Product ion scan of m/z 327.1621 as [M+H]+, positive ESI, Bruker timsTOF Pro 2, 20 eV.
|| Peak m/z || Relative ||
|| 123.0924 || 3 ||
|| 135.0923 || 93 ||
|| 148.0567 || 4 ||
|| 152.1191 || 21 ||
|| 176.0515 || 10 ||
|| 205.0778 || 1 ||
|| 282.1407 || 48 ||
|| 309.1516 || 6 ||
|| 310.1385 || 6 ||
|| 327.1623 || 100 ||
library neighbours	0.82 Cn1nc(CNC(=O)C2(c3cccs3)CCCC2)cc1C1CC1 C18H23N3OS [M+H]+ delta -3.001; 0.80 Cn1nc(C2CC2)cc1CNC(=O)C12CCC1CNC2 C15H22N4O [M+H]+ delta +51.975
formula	C18H19FN4O
fragments	310.1385 C18H17FN3O+; 309.1516 C18H18FN4+; 176.0515 C10H7FNO+; 148.0567 C9H7FN+
neutral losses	H3N (ammonia) to 310.1385; H2O (water) to 309.1516
smiles	O=C(Cc1c[nH]c2cc(F)ccc12)NCc1[nH]nc2c1CCCC2
